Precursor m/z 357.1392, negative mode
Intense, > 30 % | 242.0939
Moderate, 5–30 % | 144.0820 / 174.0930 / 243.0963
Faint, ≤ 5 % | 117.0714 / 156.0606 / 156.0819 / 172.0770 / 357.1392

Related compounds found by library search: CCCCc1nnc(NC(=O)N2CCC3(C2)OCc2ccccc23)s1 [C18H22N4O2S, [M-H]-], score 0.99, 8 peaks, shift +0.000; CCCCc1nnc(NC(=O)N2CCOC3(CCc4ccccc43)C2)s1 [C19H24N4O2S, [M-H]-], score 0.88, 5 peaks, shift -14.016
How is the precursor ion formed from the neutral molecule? [M-H]-
What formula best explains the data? C18H22N4O2S
What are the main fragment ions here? 174.0930 C11H12NO-, 172.0770 C11H10NO-, 156.0819 C11H10N-, 156.0606 C6H10N3S-, 144.0820 C10H10N-
Putative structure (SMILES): s1c(CC(C)C)nnc1NC(=O)N1CCC2(C1)OCc1ccccc12
Which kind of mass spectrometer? Bruker timsTOF Pro 2
CE: 40 eV
Collision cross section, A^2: 195.2
